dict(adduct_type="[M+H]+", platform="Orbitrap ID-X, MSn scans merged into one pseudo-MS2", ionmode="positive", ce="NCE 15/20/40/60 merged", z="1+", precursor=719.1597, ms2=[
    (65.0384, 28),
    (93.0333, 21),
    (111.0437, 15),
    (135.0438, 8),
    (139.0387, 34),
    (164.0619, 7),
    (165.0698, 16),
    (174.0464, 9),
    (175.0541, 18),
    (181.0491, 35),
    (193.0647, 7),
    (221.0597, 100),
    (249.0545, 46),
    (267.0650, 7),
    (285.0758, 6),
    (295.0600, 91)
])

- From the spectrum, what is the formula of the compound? C36H30O16
- Main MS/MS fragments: 295.0600 C17H11O5+; 249.0545 C16H9O3+; 221.0597 C15H9O2+
- Biosynthetic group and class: Shikimates and Phenylpropanoids; Lignans; Neolignans
- What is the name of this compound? Rabdosiin
- SMILES: O=C(OC(Cc1ccc(O)c(O)c1)C(=O)O)C1=Cc2cc(O)c(O)cc2C(c2ccc(O)c(O)c2)C1C(=O)OC(Cc1ccc(O)c(O)c1)C(=O)O
- Natural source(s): Arnebia euchroma, Salvia yunnanensis, among others
